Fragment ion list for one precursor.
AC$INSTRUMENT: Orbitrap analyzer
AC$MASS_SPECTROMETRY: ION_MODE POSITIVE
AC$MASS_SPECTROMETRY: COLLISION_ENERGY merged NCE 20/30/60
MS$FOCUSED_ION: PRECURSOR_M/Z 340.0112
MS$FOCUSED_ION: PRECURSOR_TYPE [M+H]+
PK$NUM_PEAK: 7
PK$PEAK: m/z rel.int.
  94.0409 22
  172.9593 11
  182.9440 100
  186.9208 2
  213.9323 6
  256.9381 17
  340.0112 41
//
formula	C13H14BrN3OS
smiles	CC(C)(C)c1nsc(NC(=O)c2ccccc2Br)n1
